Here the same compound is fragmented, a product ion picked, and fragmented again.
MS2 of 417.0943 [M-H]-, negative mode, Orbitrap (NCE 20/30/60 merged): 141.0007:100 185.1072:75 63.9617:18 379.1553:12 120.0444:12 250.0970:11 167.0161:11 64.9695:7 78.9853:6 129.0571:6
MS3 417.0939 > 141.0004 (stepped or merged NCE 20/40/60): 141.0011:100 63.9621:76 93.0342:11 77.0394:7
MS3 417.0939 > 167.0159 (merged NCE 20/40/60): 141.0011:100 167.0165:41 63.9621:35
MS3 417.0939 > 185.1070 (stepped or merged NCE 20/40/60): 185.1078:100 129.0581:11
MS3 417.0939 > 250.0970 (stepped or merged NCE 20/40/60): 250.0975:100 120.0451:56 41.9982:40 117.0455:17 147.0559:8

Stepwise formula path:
C20H21N2O4S2- -(C8H8O4S2)-> C12H13N2-
Elemental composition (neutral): C20H22N2O4S2. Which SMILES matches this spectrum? O=S1(=O)CC(NCCc2c[nH]c3ccccc23)C(S(=O)(=O)c2ccccc2)C1.
